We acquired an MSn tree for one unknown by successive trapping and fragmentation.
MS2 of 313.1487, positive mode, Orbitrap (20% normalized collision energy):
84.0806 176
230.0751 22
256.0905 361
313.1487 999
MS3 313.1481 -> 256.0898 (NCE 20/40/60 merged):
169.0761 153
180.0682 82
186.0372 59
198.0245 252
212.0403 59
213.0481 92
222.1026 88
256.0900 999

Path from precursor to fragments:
C17H21N4S+ -(C3H7N)-> C14H14N3S+
Adduct	[M+H]+
Formula	C17H20N4S
Class	Organoheterocyclic compounds > Benzodiazepines
Smiles	Cc1cc2c(s1)Nc1ccccc1N=C2N1CCN(C)CC1
Name	olanzapine
